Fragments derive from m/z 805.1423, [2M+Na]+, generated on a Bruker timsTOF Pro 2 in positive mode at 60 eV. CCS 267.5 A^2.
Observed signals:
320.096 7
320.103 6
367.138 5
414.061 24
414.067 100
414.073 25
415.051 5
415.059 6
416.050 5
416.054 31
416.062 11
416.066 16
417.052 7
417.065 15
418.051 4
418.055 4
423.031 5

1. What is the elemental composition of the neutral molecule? C18H18ClN3O3S
2. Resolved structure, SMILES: N(Cc1ccc(Cl)cc1)C(=O)CN(CC)S(=O)(=O)c1cccc(C#N)c1
